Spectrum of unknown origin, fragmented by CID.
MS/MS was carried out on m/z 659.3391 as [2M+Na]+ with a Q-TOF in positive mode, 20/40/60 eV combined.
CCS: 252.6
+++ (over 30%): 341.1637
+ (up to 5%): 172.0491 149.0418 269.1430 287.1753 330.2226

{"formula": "C18H23FN2O2", "smiles": "CCC1CN(C(C)=O)CCC1NCc1cc2cc(F)ccc2o1"}
